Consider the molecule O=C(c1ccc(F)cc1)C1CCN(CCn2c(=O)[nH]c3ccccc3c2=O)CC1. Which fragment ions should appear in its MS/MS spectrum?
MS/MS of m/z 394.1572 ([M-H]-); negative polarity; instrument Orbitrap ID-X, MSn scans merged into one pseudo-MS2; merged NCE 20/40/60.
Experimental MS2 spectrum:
<pre>
41.9982:512
116.0376:79
118.0294:60
145.0402:60
160.0273:105
161.0351:999
174.0429:273
175.0506:27
187.0509:22
204.0775:44
394.1553:999
</pre>
